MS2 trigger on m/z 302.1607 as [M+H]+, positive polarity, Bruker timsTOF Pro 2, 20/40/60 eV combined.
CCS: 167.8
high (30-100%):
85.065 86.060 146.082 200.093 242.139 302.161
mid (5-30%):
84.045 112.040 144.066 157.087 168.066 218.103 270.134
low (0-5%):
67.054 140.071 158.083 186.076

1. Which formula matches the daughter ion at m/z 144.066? C6H10NO3+
2. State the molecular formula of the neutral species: C14H23NO6
3. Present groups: ester, amide, methoxy, morpholine
4. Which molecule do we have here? methyl 4-{3-[(oxolan-2-yl)methoxy]propanoyl}morpholine-3-carboxylate
5. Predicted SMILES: COC(=O)C1COCCN1C(=O)CCOCC1CCCO1
